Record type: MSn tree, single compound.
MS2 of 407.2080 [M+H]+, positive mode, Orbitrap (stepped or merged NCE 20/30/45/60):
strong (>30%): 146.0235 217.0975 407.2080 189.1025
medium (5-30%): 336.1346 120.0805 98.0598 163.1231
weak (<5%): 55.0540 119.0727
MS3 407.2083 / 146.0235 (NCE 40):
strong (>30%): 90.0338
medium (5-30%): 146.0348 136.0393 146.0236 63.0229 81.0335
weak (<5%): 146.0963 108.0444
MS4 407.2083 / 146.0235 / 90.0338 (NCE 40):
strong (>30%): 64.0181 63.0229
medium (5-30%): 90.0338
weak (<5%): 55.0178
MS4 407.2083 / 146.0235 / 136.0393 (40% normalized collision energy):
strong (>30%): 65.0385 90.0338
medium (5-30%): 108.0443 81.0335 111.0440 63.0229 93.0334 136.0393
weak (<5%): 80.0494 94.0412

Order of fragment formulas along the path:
C23H27N4O3+, minus C15H23N3O gives C8H4NO2+, minus C2O2 gives C6H4N+
Formula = C23H26N4O3
Smiles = O=C(Nc1ccc(C(=O)N2CCCC2)cc1)C(=O)N1CCN(c2ccccc2)CC1
